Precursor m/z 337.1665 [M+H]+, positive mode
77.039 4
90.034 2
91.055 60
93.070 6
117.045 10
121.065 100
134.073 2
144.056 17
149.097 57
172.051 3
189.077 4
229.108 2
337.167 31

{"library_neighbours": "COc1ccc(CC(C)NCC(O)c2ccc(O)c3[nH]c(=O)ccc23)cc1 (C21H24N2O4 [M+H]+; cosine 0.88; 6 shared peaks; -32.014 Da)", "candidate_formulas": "C19H20N4O2 (+1.8 ppm), C14H20F4N4O (+5.7 ppm), C11H25ClN8S (-5.7 ppm), C12H25FN6S2 (+7.8 ppm); 44 CHNOPSFCl formulas within 10 ppm", "formula": "C19H20N4O2", "fragments": "149.097 C10H13O+; 121.065 C8H9O+; 91.055 C7H7+", "smiles": "COc1ccccc1C(C)CNC(=O)c1cccc(-n2cccn2)n1", "instrument": "Bruker timsTOF Pro 2", "collision_energy": "20/40/60 eV combined", "ccs": "181.6"}
